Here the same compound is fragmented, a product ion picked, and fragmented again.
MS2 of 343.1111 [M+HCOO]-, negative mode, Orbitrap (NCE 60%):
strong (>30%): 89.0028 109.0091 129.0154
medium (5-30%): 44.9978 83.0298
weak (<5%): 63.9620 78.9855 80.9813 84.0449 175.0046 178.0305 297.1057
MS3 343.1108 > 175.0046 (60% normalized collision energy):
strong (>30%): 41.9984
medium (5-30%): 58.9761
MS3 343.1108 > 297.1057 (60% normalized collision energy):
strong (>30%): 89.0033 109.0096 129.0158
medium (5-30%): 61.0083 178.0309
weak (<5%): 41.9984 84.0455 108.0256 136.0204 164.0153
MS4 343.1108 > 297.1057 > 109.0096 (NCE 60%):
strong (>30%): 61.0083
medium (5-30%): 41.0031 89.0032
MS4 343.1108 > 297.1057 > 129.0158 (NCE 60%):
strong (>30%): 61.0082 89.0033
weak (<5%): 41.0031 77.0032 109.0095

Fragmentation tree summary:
C15H17F2N2O5- -(CH2O2)-> C14H15F2N2O3- -(C8H13FN2O2)-> C6H2FO-
C15H17F2N2O5- -(CH2O2)-> C14H15F2N2O3- -(C8H12N2O2)-> C6H3F2O-
Question: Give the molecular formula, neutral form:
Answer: C14H16F2N2O3
Question: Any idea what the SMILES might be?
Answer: CC(CN1CCCC1=O)NC(=O)c1c(F)ccc(O)c1F
